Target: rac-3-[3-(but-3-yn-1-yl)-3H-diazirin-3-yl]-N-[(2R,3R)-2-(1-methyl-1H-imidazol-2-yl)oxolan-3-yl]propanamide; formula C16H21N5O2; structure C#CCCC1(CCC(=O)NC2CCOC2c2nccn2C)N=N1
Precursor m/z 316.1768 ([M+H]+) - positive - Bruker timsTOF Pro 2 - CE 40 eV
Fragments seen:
strong: m/z 123.092 [C7H11N2+] / 138.103 [C7H12N3+] / 150.103 [C8H12N3+]
medium: m/z 77.039 [C6H5+] / 83.061 [C4H7N2+] / 91.054 [C7H7+] / 95.061 [C5H7N2+] / 96.068 [C5H8N2+] / 97.076 [C5H9N2+] / 107.061 [C6H7N2+] / 109.040 [C5H5N2O+] / 109.077 [C6H9N2+] / 121.077 [C7H9N2+] / 123.056 [C6H7N2O+] / 133.077 [C8H9N2+] / 148.087 [C8H10N3+] / 168.114 [C8H14N3O+]
weak: m/z 86.060 [C4H8NO+] / 176.082 [C9H10N3O+]
